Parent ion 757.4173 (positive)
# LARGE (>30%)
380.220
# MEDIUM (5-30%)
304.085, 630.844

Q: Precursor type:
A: [2M+H]+
Q: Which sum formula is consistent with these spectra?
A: C22H26N4O2
Q: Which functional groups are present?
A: amide, alcohol, tertiary amine, benzene ring, piperazine, imidazole
Q: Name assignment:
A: 2-{2-methyl-4-[1-(3-methylphenyl)-1H-1,3-benzodiazole-5-carbonyl]piperazin-1-yl}ethan-1-ol
Q: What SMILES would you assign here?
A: Cc1cccc(-n2cnc3cc(C(=O)N4CCN(CCO)C(C)C4)ccc32)c1
Q: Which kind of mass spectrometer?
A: Bruker timsTOF Pro 2
Q: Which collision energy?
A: 40 eV
Q: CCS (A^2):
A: 288.3
